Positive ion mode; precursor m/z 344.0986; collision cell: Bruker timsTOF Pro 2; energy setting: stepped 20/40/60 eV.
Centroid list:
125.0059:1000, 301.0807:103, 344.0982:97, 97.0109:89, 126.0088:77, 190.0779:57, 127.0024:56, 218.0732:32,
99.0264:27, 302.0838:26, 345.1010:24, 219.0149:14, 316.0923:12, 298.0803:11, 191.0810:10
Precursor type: [M+H]+. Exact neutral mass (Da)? 343.0903. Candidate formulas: C9H18ClF4N3O4 (-2.5 ppm), C16H14FN5OS (+3.0 ppm), C18H12F3N3O (-5.6 ppm); 79 CHNOPSFCl formulas within 10 ppm. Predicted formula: C16H14FN5OS. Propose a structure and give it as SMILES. Cc1ccsc1C(=O)Nc1cc(-n2nnnc2C2CC2)ccc1F.
